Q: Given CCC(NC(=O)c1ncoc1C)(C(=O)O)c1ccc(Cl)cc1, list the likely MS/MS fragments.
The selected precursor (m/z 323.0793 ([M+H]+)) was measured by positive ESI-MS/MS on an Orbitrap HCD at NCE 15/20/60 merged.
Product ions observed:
277.0739 / 13 C14H14ClN2O2+ | 244.9734 / 13 | 197.0362 / 44 C10H10ClO2+ | 169.0413 / 42 C9H10ClO+ | 141.0099 / 85 C7H6ClO+ | 128.0338 / 56 C5H6NO3+ | 127.0499 / 100 C5H7N2O2+ | 125.0150 / 28 C7H6Cl+ | 116.0617 / 11 C9H8+ | 113.0150 / 44 C6H6Cl+ |
95.0488 / 29 | 57.0332 / 35 C3H5O+
